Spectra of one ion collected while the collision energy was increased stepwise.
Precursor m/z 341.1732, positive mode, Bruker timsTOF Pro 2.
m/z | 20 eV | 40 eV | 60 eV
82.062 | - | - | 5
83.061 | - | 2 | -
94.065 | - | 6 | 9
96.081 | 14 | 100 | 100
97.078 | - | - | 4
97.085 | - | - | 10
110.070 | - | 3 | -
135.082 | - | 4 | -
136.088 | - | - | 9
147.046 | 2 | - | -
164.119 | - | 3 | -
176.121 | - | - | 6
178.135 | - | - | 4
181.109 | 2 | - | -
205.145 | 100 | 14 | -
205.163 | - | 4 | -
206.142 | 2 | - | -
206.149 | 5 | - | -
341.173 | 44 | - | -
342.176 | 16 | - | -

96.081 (C6H10N+) becomes the base peak at high energy, while 205.145 (C11H17N4+) holds that role at low energy.
Ionization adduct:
[M+H]+
Key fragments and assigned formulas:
205.145 C11H17N4+, 96.081 C6H10N+
What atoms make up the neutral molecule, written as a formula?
C17H20N6O2
Give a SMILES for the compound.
c1coc(-c2noc(CN3CCC(c4nnc5n4CCC5)CC3)n2)c1
